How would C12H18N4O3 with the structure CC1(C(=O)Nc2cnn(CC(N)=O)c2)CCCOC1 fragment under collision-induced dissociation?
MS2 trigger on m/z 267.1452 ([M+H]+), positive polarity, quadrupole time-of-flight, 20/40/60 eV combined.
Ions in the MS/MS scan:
267.1458 52
249.1351 4
222.1245 8
141.0777 9
127.0759 5
99.0810 100
96.0562 3
81.0708 3
